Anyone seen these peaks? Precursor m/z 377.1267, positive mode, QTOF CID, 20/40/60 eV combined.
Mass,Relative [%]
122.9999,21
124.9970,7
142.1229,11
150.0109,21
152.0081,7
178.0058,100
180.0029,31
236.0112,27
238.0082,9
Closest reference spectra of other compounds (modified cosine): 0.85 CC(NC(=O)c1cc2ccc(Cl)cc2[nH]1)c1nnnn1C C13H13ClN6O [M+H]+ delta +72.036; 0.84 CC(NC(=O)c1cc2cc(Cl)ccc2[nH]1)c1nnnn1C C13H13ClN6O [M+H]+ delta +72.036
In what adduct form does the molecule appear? [M+H]+
Monoisotopic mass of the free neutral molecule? 376.1190
Best-fit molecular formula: C19H21ClN2O4
Q: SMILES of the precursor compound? O=C(OCC(=O)N1CCOC2CCCCC21)c1cc2cc(Cl)ccc2[nH]1
Which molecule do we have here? 2-(octahydro-2H-1,4-benzoxazin-4-yl)-2-oxoethyl 5-chloro-1H-indole-2-carboxylate
